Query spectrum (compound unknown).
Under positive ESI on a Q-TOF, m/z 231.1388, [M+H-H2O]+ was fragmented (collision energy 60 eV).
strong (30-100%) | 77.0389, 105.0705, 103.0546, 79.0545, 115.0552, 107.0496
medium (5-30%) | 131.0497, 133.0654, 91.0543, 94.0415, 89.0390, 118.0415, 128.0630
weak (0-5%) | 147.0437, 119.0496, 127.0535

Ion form [M+H-H2O]+; neutral M computed as 231.1388 + 17.0033 = 248.1421.
Candidates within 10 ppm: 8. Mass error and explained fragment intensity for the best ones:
C8H20N6OS +0.6 ppm, 51%
C15H20O3 +3.4 ppm, 100%
C9H21N4O2P +7.6 ppm, 63%
C8H17FN6O2 +9.6 ppm, 83%
Formula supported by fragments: C15H20O3, +3.4 ppm, RDBE 6.
Product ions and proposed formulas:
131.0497 C9H7O+, loss of C6H12O
115.0552 C9H7+, loss of C6H12O2
107.0496 C7H7O+, loss of C8H12O
105.0705 C8H9+, loss of C7H10O2
103.0546 C8H7+, loss of C7H12O2
79.0545 C6H7+, loss of C9H12O2
77.0389 C6H5+, loss of C9H14O2; phenyl
All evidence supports C15H20O3 with the connectivity CC(C)COc1ccc(C2(C(=O)O)CCC2)cc1.
